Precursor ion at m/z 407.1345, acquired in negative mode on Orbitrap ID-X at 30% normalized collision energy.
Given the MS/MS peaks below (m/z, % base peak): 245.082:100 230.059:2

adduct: [M-H]-
precursor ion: C20H23O9-
fragments: 245.082 C14H13O4-
neutral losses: C6H10O5 (an anhydrohexose) to 245.082
formula: C20H24O9
rdbe: 9
class: Organooxygen compounds
np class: Polyketides / Naphthalenes / Naphthalenes and derivatives
smiles: c1(C)cc2cc(OC)cc(OC3OC(CO)C(O)C(O)C3O)c2c(O)c1C(C)=O
name: Torachrysone 8-O-Glucoside
main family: Polygonaceae
